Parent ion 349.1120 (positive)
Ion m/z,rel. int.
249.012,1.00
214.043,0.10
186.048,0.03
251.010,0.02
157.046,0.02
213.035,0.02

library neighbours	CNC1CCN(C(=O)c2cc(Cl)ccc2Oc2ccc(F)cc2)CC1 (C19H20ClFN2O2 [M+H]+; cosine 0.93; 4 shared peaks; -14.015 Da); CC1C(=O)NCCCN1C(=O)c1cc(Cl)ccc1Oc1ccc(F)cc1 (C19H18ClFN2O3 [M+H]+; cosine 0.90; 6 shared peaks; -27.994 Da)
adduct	[M+H]+
neutral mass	348.1041
candidate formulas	C18H18ClFN2O2 (+1.8 ppm), C11H20F3N2O5P (-4.2 ppm), C12H13FN10S (+5.1 ppm), C11H23ClFN2O5P (+8.6 ppm), C16H26ClO2PS (-9.3 ppm); 99 CHNOPSFCl formulas within 10 ppm
formula	C18H18ClFN2O2
fragments	249.012 C13H7ClFO2+
smiles	NCC1CCN(C(=O)c2cc(Cl)ccc2Oc2ccc(F)cc2)C1
instrument	Bruker timsTOF Pro 2
collision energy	40 eV
ccs	181.2
